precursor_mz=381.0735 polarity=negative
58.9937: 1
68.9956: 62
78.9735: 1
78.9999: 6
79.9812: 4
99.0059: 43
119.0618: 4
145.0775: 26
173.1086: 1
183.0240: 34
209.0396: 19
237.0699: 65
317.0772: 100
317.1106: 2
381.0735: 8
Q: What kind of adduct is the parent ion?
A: [M-H]-
Q: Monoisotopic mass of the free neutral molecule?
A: 382.0810
Q: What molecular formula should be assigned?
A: C14H17F3N2O5S
Q: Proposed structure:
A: NS(=O)(=O)c1ccc(N2CCCC(OCC(F)(F)F)C2)c(C(=O)O)c1
Q: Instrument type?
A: Orbitrap ID-X
Q: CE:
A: stepped or merged NCE 20/30/60
